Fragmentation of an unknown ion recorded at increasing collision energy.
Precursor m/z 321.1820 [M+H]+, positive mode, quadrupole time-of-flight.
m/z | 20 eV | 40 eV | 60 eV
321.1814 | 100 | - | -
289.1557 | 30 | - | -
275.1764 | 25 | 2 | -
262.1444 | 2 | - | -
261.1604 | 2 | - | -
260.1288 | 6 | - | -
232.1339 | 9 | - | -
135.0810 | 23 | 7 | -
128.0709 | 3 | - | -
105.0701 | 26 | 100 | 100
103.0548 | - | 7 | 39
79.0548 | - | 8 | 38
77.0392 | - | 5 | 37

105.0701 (C8H9+) becomes the base peak at high energy, while 321.1814 (C17H25N2O4+) holds that role at low energy.
1. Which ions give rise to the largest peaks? 289.1557 C16H21N2O3+; 275.1764 C16H23N2O2+; 135.0810 C9H11O+; 105.0701 C8H9+; 103.0548 C8H7+; 79.0548 C6H7+; 77.0392 C6H5+
2. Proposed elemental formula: C17H24N2O4
3. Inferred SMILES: CNC(=O)C1CCC(C(=O)O)N(Cc2cccc(COC)c2)C1
